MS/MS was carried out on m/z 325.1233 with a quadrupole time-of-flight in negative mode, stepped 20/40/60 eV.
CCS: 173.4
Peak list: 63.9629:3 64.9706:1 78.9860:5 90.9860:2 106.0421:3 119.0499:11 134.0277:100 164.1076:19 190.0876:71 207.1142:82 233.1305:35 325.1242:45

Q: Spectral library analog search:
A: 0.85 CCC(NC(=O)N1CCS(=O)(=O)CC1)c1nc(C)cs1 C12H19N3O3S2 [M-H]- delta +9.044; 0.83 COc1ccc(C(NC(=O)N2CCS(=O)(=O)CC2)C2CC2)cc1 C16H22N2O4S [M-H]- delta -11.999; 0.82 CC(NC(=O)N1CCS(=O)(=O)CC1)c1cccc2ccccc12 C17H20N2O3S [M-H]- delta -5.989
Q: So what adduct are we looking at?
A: [M-H]-
Q: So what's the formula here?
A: C15H22N2O4S
Q: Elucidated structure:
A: c1cc(CCC(C)NC(=O)N2CCS(=O)(=O)CC2)ccc1O
